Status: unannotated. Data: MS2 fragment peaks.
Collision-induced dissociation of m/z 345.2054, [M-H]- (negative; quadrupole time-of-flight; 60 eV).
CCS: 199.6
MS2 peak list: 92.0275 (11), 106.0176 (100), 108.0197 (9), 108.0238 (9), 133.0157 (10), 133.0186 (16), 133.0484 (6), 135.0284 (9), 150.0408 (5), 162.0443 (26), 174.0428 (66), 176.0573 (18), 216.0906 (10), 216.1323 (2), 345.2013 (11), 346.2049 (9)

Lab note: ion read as [M-H]-, so M = 345.2054 + 1.0073 = 346.2127 Da.
Entry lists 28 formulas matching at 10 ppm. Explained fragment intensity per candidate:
C15H31N4O3P -2.0 ppm, 80%
C16H31ClN4O2 -2.5 ppm, 78%
C17H26N6O2 +2.8 ppm, 91%
C12H27ClN10 +5.2 ppm, 76%
C15H25F3N6 +9.8 ppm, 72%
The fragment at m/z 150.0408 argues against C15H31N4O3P, since only C17H26N6O2 gives a fit, namely C5H4N5O-.
C17H26N6O2 was retained as the molecular formula: +2.8 ppm, RDBE 8, best fragment agreement.
How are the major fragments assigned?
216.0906 C10H10N5O-, loss of C7H15NO
176.0573 C7H6N5O-, loss of C10H19NO
174.0428 C7H4N5O-, loss of C10H21NO
162.0443 C6H4N5O-, loss of C11H21NO
150.0408 C5H4N5O-, loss of C12H21NO
133.0157 C5HN4O-, loss of C12H24N2O
For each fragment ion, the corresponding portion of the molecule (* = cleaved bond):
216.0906 *C1CCN(c2nc(=O)c3cn[nH]c3[nH]2)CC1
150.0408 *N(*)c1nc(=O)c2cn[nH]c2[nH]1
133.0157 *c1nc(=O)c2cn[nH]c2[nH]1
Final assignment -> 6-{4-[(2,6-dimethylmorpholin-4-yl)methyl]piperidin-1-yl}-1H,4H,7H-pyrazolo[3,4-d]pyrimidin-4-one, C17H26N6O2, CC1CN(CC2CCN(c3nc(=O)c4cn[nH]c4[nH]3)CC2)CC(C)O1
